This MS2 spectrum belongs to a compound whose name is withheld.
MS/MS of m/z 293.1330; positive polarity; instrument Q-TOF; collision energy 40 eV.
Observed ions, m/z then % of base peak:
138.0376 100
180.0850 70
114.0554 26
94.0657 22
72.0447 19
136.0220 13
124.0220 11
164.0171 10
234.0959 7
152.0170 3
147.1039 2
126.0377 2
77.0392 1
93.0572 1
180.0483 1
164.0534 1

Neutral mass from [M+H]+: 293.1330 - 1.0073 = 292.1257 Da.
32 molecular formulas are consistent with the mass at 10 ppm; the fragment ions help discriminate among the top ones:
C12H21FN2O3S +0.1 ppm, 87%
C15H20N2O2S +4.0 ppm, 99%
C8H17FN8OS +9.3 ppm, 87%
Chosen: C15H20N2O2S. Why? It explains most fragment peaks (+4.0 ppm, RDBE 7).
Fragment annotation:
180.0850 C10H14NS+, loss of C5H7NO2
138.0376 C7H8NS+, loss of C8H13NO2
136.0220 C7H6NS+, loss of C8H15NO2
124.0220 C6H6NS+, loss of C9H15NO2
114.0554 C5H8NO2+, loss of C10H13NS
94.0657 C6H8N+, loss of C9H13NO2S
72.0447 C3H6NO+, loss of C12H15NOS
Structural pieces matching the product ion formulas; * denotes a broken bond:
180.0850 *N1CCC(C)Sc2ccccc21
114.0554 *C(=O)CCNC(C)=O
72.0447 *CNC(C)=O
Identified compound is N-[3-(2-methyl-2,3,4,5-tetrahydro-1,5-benzothiazepin-5-yl)-3-oxopropyl]acetamide; C15H20N2O2S; CC(=O)NCCC(=O)N1CCC(C)Sc2ccccc21
